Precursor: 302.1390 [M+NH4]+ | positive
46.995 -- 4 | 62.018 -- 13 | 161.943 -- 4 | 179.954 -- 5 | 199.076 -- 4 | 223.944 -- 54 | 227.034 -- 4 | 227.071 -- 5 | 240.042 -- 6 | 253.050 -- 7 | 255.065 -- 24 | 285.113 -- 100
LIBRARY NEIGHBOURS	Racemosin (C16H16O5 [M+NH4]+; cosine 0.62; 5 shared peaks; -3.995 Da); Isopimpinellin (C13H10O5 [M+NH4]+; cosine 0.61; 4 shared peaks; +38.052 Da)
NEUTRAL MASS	284.1049
CANDIDATE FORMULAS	C17H16O4 (+1.1 ppm), C11H22Cl2N2O2 (-2.3 ppm), C14H17FO5 (-2.9 ppm), C18H12N4 (-3.6 ppm), C12H17ClN4O2 (+4.1 ppm); 16 CHNOPSFCl formulas within 5 ppm
FORMULA	C17H16O4
FRAGMENTS	285.113 C17H17O4+; 255.065 C15H11O4+; 240.042 C14H8O4+; 227.071 C14H11O3+; 199.076 C13H11O2+
CLASS	Coumarins and derivatives / Furanocoumarins
GROUPS	methoxy, benzene ring, furan
SMILES	C(=C)C(C)(C)c1c2ccoc2c(OC)c2oc(=O)ccc12
NAME	Benahorin
REPORTED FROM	Ruta pinnata
INSTRUMENT	Orbitrap ID-X
COLLISION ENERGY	NCE 15/20/60 merged
